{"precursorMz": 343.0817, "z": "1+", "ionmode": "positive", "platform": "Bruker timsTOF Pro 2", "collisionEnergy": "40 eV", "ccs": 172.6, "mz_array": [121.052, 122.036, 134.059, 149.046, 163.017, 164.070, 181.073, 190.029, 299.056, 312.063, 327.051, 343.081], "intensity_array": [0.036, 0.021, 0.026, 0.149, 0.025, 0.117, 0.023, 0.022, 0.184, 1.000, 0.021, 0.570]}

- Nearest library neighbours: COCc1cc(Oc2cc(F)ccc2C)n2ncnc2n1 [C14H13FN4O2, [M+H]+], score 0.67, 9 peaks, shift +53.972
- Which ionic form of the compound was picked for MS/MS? [M+H]+
- Formulas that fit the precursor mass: C9H16FN4O7P (+1.1 ppm), C14H10F4N4O2 (+1.3 ppm), C12H15N4O6P (+4.4 ppm); 110 CHNOPSFCl formulas within 10 ppm
- What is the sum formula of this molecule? C14H10F4N4O2
- Annotate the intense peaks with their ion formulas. 312.063 C13H8F4N4O+, 299.056 C12H7F4N4O+
- Contained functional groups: methoxy, benzene ring, pyrimidine, trifluoromethyl, aryl fluoride
- Annotated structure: COCc1cc(Oc2ccc(F)c(C(F)(F)F)c2)n2ncnc2n1
